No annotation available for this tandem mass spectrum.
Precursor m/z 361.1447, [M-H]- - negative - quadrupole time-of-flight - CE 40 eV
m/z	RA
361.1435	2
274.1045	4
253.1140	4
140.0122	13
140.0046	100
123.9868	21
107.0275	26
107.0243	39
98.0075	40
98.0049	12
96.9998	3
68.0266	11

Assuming [M-H]-, subtracting the adduct gives 361.1447 + 1.0073 = 362.1520 Da for the neutral.
Formula: C16H22N6O2S, -1.4 ppm, RDBE 9 (one of 86 candidates at 10 ppm).
Annotated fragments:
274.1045 C14H16N3OS-, loss of C2H5N3O
123.9868 C5H2NOS-, loss of C11H19N5O
98.0075 C4H4NS-, loss of C12H17N5O2
68.0266 C2H2N3-, loss of C14H19N3O2S
So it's CC(C(=O)Nc1sccc1C(N)=O)N1CCC(Cn2ccnn2)CC1, which fits C16H22N6O2S.
Configuration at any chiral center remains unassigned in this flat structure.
